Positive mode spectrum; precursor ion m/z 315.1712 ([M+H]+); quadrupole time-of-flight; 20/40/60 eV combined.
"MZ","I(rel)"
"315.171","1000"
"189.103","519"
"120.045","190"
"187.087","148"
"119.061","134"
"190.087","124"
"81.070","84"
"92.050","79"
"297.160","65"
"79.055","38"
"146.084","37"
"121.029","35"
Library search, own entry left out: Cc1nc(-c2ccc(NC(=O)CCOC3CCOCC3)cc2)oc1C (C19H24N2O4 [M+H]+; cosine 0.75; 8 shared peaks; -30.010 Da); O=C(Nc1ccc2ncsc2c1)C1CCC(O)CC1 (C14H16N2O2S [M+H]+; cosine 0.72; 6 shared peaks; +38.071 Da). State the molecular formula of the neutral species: C18H22N2O3. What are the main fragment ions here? 190.087 C11H12NO2+; 189.103 C11H13N2O+; 187.087 C11H11N2O+; 120.045 C7H6NO+; 81.070 C6H9+. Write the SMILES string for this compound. Cc1nc(-c2ccc(NC(=O)C3CCC(O)CC3)cc2)oc1C. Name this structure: N-[4-(4,5-dimethyl-1,3-oxazol-2-yl)phenyl]-4-hydroxycyclohexane-1-carboxamide.
